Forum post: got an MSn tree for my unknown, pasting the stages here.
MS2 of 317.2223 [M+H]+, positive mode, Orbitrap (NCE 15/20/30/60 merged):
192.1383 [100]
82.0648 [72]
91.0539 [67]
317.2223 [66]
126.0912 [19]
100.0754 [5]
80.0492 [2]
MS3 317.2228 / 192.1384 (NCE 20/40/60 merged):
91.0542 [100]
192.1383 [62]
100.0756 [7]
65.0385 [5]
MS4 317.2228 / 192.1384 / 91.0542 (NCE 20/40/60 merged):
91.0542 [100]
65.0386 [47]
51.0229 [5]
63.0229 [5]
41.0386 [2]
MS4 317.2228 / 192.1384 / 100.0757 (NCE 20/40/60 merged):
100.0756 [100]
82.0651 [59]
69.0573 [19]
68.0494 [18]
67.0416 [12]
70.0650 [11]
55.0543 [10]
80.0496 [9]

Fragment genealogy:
C19H29N2O2+, minus C7H11NO gives C12H18NO+, minus C5H11NO gives C7H7+
C19H29N2O2+, minus C7H11NO gives C12H18NO+, minus C7H8 gives C5H10NO+
- Formula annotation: C19H28N2O2
- Best-matching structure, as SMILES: O=C(CCC1CCNC1)N1CCC(COCc2ccccc2)C1
